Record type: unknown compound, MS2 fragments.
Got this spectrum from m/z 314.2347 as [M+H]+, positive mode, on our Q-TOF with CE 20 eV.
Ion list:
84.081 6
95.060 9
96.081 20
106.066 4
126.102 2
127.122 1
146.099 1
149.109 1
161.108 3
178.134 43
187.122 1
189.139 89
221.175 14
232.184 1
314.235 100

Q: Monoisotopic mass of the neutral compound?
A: 313.2266
Q: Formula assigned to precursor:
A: C18H28N5+
Q: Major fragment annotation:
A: 189.139 C12H17N2+, 178.134 C10H16N3+, 96.081 C6H10N+
Q: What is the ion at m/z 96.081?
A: C6H10N+
Q: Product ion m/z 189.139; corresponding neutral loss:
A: C6H11N3
Q: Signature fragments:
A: 84.081 = tetrahydropyridinium (piperidine type)
Q: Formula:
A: C18H27N5
Q: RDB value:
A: 8
Q: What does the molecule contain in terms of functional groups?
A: tertiary amine; pyridine; piperidine; imidazole
Q: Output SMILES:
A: c1cn(C)c(CN(C)C2CCN(CCc3ccccn3)CC2)n1
